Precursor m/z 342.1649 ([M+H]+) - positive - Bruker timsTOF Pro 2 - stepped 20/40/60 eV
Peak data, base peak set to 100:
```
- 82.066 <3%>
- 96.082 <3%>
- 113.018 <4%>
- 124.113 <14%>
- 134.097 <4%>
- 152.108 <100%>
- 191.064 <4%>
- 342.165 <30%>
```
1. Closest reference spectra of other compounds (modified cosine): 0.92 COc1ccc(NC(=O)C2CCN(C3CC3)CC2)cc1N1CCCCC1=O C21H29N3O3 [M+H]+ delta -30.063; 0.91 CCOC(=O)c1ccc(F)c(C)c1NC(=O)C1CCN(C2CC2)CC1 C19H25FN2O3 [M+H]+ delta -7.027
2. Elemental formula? C19H23N3OS
3. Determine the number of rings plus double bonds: 10
4. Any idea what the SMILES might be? O=C(Nc1nc(Cc2ccccc2)cs1)C1CCN(C2CC2)CC1
